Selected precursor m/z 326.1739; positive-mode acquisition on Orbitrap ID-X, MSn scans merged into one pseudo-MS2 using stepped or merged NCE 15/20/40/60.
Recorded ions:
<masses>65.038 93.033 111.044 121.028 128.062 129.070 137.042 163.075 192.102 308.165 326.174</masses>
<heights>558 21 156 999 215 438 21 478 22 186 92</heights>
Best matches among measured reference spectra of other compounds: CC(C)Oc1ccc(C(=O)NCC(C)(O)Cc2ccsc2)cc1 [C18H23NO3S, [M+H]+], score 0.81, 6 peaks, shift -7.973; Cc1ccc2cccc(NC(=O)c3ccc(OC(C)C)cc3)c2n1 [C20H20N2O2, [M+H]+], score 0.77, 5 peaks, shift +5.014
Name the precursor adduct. [M+H]+
Molecular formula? C20H23NO3
Product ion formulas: 308.165 C20H22NO2+; 163.075 C10H11O2+; 129.070 C10H9+; 128.062 C10H8+; 121.028 C7H5O2+; 65.038 C5H5+
In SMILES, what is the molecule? CC(C)Oc1ccc(C(=O)NCC2(O)Cc3ccccc3C2)cc1
